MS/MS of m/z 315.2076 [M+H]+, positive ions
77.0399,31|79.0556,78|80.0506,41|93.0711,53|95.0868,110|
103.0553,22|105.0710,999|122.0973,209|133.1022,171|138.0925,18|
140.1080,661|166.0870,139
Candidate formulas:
C17H31O3P (-2.4 ppm), C10H28FN6O2P (+2.5 ppm), C19H26N2O2 (+2.8 ppm), C9H27FN8OS (-3.0 ppm), C13H28F2N2O4 (-4.4 ppm); 19 CHNOPSFCl formulas within 10 ppm
Best-fit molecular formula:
C19H26N2O2
Ion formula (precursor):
C19H27N2O2+
Fingerprint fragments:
77.0399 = phenyl
Ring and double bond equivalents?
8
Anyone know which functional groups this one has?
urea; benzene ring; pyrrolidine
Tentative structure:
CCC(NC(=O)N1CC2C3CCC(O3)C2C1)c1ccc(C)cc1
Which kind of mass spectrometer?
Bruker timsTOF Pro 2
Collision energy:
40 eV
CCS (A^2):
179.5
